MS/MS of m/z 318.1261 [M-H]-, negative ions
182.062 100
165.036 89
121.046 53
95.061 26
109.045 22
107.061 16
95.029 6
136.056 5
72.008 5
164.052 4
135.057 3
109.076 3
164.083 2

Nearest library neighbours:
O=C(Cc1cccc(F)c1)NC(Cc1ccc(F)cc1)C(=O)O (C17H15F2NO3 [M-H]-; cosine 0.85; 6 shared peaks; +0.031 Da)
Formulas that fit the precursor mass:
C16H18FN3O3 (+0.5 ppm), C8H22FN5O5S (+2.5 ppm), C13H25ClF3NS (-4.6 ppm), C9H15F2N9O2 (+5.3 ppm), C11H24F2NO5P (-8.3 ppm); 43 CHNOPSFCl formulas within 10 ppm
Formula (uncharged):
C16H18FN3O3
Annotation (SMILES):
Cc1cc(C)n(CC(=O)NC(Cc2ccc(F)cc2)C(=O)O)n1
Instrument:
Bruker timsTOF Pro 2
Energy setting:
40 eV
Collision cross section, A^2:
184.7
